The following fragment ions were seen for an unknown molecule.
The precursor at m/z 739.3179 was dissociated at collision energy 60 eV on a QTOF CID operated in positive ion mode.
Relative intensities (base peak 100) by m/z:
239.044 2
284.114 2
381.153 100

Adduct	[2M+Na]+
Formula	C18H22N4O4
Smiles	Cc1nc(COc2ccc(C(=O)NCCC(=O)N3CCCC3)cc2)no1
